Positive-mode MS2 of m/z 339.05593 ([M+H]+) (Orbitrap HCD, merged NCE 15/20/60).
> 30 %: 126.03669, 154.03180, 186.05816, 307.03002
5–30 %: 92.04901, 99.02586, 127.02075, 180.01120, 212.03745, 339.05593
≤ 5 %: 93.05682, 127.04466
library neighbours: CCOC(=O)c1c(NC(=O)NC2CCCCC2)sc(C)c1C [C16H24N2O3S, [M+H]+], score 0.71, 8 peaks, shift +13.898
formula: C15H15ClN2O3S
smiles: COC(=O)c1c(NC(=O)Nc2cccc(Cl)c2)sc(C)c1C
